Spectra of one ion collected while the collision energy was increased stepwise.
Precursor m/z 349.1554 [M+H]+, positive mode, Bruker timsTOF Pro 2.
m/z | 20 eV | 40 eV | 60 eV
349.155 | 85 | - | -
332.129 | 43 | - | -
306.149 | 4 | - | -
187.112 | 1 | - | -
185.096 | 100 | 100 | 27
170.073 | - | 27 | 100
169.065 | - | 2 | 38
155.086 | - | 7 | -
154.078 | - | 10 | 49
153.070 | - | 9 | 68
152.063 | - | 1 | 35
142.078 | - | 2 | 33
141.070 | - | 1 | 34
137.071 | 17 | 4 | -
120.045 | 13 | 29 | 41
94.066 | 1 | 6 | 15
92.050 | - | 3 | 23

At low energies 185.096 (C13H13O+) dominates the spectrum; 170.073 (C12H10O+) does so at high energies.
Provide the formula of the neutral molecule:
C21H20N2O3
Annotation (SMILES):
COc1ccc2cc(C(C)C(=O)Nc3ccc(C(N)=O)cc3)ccc2c1
